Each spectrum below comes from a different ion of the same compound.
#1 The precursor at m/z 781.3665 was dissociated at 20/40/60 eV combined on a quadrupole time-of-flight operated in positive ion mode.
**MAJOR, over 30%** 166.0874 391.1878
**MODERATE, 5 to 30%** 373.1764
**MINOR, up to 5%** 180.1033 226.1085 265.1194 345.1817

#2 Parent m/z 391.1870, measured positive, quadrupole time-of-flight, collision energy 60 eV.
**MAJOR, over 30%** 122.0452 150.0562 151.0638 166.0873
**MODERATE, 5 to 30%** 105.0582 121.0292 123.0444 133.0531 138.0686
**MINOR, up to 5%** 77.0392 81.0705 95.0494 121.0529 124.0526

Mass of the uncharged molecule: 390.1796 from 781.3665 as [2M+H]+, 390.1797 from 391.1870 as [M+H]+.
Identify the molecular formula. C20H26N2O6. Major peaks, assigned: from the [M+H]+ precursor, 166.0873 C9H12NO2+, 151.0638 C8H9NO2+, 150.0562 C8H8NO2+, 138.0686 C8H10O2+, 123.0444 C7H7O2+. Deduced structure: COc1ccc(N2CC(C(=O)NC3CCC(C(=O)O)CC3)CC2=O)cc1OC.
